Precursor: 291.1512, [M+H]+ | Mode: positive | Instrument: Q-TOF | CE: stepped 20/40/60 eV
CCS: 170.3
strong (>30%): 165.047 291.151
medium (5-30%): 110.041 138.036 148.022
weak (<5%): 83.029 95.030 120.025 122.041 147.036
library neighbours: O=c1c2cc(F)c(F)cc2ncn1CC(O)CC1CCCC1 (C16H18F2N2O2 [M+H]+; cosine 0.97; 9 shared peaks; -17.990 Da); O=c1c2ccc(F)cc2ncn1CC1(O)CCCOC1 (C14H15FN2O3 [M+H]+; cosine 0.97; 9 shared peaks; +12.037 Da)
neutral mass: 290.1431
formula: C16H19FN2O2
smiles: O=c1c2ccc(F)cc2ncn1CC(O)CC1CCCC1
